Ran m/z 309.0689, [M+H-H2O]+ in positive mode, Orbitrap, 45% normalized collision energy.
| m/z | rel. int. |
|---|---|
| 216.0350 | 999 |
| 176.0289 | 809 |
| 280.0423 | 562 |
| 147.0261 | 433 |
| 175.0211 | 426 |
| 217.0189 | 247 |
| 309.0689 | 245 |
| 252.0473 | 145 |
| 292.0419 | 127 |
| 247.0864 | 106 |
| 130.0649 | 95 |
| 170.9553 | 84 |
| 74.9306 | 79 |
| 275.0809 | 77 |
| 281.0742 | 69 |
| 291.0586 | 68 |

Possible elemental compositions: C15H16F2N2S2 (-0.3 ppm), C17H14N2O3S (-1.0 ppm), C13H18F3O2PS (+1.4 ppm), C10H16F5O4P (+4.8 ppm); 45 CHNOPSFCl formulas within 5 ppm
Based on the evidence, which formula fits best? C17H14N2O3S
Product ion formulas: 176.0289 C10H8OS+, 175.0211 C10H7OS+, 147.0261 C9H7S+
What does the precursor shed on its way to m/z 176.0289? C7H5N2O
Molecular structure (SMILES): OC(CNc1nc2ccccc2o1)c1ccc(-c2ccco2)s1
